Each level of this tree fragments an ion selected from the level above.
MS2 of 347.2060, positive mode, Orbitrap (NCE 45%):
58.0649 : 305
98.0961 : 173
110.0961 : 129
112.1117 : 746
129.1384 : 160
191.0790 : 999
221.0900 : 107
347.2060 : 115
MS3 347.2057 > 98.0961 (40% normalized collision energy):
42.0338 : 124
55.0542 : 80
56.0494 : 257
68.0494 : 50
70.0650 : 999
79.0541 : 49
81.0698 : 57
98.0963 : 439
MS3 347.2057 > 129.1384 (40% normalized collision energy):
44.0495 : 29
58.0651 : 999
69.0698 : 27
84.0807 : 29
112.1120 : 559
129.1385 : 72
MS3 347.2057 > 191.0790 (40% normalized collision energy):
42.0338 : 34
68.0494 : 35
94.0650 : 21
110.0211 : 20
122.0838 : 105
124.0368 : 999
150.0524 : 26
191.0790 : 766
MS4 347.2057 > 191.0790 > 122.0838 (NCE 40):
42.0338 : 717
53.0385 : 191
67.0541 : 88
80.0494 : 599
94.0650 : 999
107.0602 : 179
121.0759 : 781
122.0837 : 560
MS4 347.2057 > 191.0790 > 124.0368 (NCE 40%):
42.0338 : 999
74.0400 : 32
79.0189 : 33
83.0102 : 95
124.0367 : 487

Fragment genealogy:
C16H26F3N4O+ -(C10H14F3N3O)-> C6H12N+
C16H26F3N4O+ -(C9H9F3N2O)-> C7H17N2+
C16H26F3N4O+ -(C8H16N2O)-> C8H10F3N2+ -(CF3)-> C7H10N2+
Adduct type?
[M+H]+
From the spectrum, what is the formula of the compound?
C16H25F3N4O
Can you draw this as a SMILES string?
CN1CCCC(CNC(=O)Cc2c(C)nn(CC(F)(F)F)c2C)C1
